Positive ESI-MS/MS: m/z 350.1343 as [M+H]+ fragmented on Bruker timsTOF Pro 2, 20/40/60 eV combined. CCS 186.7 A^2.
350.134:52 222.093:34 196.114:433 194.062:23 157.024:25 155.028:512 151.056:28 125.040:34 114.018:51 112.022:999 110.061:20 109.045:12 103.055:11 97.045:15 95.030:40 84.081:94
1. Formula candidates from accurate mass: C15H14F3N7 (+2.1 ppm), C17H20FN3O2S (+2.9 ppm), C10H24ClN3O8 (+5.2 ppm), C14H24FN3O2S2 (-6.8 ppm), C16H19F4NO3 (-8.8 ppm); 75 CHNOPSFCl formulas within 10 ppm
2. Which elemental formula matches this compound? C17H20FN3O2S
3. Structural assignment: C1CN(C(=O)NC(C)c2nccs2)CCC1Oc1ccc(F)cc1
